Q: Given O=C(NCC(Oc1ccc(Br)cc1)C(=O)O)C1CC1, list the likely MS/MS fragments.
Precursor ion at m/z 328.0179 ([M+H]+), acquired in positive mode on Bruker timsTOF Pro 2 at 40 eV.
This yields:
69.034:75[C4H5O+] 107.049:5[C7H7O+] 108.056:13[C7H8O+] 118.042:100[C8H6O+] 118.066:13 135.069:66[C8H9NO+] 142.950:6[C5H4Br+] 156.068:6[C7H10NO3+] 168.966:5[C7H6Br+] 196.959:51[C8H6BrO+] 213.985:24 259.994:8[C9H11BrNO3+] 282.016:4[C12H13BrNO2+]
Collision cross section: 241.6
